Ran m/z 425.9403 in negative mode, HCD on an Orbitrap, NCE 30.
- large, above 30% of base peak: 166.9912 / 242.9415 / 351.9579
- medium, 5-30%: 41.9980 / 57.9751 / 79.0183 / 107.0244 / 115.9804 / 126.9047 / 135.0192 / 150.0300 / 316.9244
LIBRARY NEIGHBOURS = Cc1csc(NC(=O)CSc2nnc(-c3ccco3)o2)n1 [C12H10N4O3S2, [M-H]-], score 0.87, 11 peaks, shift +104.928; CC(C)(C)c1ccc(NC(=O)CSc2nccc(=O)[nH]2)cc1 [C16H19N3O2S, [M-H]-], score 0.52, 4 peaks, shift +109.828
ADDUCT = [M-H]-
FORMULA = C14H10IN3O3S
SMILES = c1(I)ccc(NC(=O)CSc2nnc(-c3ccco3)o2)cc1
